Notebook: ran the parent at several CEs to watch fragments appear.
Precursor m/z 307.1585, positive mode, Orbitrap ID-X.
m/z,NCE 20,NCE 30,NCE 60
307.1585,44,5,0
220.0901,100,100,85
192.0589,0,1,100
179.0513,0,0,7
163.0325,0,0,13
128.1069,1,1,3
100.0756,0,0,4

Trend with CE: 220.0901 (C11H14N3S+) dominant early, 192.0589 (C9H10N3S+) dominant late.
Q: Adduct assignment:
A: [M+H]+
Q: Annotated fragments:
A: 220.0901 C11H14N3S+; 192.0589 C9H10N3S+; 163.0325 C8H7N2S+
Q: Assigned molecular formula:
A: C15H22N4OS
Q: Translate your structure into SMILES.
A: Cc1sc2ncnc(NCCCN3CCOCC3)c2c1C
